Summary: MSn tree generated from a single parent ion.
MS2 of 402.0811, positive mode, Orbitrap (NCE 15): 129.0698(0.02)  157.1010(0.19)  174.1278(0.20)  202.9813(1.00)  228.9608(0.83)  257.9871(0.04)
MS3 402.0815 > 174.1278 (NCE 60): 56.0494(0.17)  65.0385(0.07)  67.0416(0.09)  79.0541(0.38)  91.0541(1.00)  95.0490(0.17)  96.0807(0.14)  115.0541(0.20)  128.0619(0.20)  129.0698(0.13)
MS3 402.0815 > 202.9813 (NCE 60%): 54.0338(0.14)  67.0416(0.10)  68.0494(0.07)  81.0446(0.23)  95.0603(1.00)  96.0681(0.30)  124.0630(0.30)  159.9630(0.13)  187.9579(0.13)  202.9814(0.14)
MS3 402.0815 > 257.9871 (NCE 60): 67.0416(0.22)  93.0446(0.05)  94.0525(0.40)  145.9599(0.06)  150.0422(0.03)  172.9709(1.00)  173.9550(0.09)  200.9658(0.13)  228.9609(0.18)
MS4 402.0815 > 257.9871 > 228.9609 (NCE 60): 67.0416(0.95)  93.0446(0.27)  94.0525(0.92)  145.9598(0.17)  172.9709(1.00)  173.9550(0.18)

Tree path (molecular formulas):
C19H21BrN3O2+ -(C7H5BrN2O2)-> C12H16N+
C19H21BrN3O2+ -(C13H13NO)-> C6H8BrN2O+
C19H21BrN3O2+ -(C11H12)-> C8H9BrN3O2+ -(CH3N)-> C7H6BrN2O2+
adduct	[M+H]+
formula	C19H20BrN3O2
smiles	Cn1cc(Br)cc(NC(=O)N2CC3(CCC3)C2c2ccccc2)c1=O
